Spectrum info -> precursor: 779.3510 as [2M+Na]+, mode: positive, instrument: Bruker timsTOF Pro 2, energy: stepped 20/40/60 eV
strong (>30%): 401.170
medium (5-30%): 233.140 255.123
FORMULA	C20H22N6O2
SMILES	o1nc(-c2ccccc2)nc1C(C)N1CCN(C(=O)c2cnc(C)cn2)CC1
